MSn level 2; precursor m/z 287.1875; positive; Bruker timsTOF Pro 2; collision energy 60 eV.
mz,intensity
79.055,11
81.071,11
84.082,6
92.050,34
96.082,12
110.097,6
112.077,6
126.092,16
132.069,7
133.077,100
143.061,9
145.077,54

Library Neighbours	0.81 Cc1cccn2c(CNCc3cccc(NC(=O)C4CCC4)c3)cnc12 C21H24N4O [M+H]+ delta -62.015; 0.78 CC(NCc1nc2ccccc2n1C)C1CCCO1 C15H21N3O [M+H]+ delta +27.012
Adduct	[M+H]+
Formula	C16H22N4O
Precursor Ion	C16H23N4O+
Name	2-[1-({8-methylimidazo[1,2-a]pyridin-3-yl}methyl)piperidin-3-yl]acetamide
Smiles	Cc1cccn2c(CN3CCCC(CC(N)=O)C3)cnc12
